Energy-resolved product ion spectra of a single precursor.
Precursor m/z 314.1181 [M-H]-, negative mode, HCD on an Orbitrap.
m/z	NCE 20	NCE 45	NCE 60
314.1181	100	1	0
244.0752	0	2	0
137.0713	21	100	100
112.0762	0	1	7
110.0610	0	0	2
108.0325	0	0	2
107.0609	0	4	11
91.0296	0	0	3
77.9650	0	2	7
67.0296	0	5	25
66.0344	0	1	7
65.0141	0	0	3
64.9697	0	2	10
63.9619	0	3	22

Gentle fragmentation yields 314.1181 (C13H20N3O4S-) as the main ion, while stronger fragmentation makes 137.0713 (C7H9N2O-) the main ion.
1. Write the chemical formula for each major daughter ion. 137.0713 C7H9N2O-; 107.0609 C6H7N2-; 67.0296 C3H3N2-; 64.9697 HO2S-; 63.9619 O2S-
2. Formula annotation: C13H21N3O4S
3. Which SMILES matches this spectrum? O=S(=O)(NC1CCC(O)CC1)c1cnn(C2CCOC2)c1
